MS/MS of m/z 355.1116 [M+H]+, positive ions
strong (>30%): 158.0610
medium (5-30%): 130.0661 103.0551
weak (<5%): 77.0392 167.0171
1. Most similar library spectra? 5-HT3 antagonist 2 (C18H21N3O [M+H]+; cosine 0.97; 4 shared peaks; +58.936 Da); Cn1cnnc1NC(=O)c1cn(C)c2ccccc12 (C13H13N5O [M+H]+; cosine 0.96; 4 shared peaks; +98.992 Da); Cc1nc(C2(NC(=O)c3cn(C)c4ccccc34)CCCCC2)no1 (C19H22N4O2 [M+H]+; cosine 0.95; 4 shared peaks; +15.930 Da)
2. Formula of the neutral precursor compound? C19H18N2O3S
3. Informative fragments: 130.0661 = indolylmethyl (quinolinium); 77.0392 = phenyl
4. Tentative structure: c1(C)[nH]c2ccccc2c1C(=O)N(C)C1CS(=O)(=O)c2ccccc21
5. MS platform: Bruker timsTOF Pro 2
6. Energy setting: 20/40/60 eV combined
7. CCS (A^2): 179.9
